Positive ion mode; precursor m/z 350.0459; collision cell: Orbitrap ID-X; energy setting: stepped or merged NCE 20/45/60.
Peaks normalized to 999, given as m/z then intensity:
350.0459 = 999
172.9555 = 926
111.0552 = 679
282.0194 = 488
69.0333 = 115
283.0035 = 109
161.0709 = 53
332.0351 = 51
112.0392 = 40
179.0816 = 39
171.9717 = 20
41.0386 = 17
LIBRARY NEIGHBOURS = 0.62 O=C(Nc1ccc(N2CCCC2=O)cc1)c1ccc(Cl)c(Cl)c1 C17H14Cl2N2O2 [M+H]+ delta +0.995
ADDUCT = [M+H]+
FORMULA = C16H13Cl2N3O2
FRAGMENTS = 282.0194 C12H10Cl2N3O+, 172.9555 C7H3Cl2O+, 69.0333 C4H5O+
CLASS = Benzoic acids and derivatives
GROUPS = amide; benzene ring; pyridine; aryl chloride
SMILES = O=C(Nc1ccnc(NC(=O)C2CC2)c1)c1c(Cl)cccc1Cl
